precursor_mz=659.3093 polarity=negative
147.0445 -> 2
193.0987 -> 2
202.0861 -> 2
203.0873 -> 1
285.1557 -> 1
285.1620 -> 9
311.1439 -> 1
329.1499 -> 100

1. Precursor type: [2M-H]-
2. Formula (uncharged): C18H22N2O4
3. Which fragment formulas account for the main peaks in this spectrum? 329.1499 C18H21N2O4-, 285.1620 C17H21N2O2-
4. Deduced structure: O=C(NC(Cc1ccccc1)C(=O)O)C1CC(=O)N(CC2CC2)C1
5. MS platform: Bruker timsTOF Pro 2
6. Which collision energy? 40 eV
7. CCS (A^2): 252.3
